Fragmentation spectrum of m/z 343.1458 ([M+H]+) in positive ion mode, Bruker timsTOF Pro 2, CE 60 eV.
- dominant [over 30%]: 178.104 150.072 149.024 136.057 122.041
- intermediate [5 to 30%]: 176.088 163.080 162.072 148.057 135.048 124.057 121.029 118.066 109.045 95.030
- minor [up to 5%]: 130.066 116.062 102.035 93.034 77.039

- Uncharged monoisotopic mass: 342.1380
- What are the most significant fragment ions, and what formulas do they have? 149.024 C8H5O3+; 136.057 C8H7FN+; 122.041 C7H5FN+
- Loss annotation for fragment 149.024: C11H15FN2
- Identify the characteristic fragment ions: 109.045 = fluorobenzyl
- What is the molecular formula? C19H19FN2O3
- Ring/double-bond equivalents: 11
- Write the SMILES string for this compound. O=C(NC1CCCN(c2ccccc2F)C1)c1cccc2c1OCO2
- Identify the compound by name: N-[1-(2-fluorophenyl)piperidin-3-yl]-1,3-dioxaindane-4-carboxamide
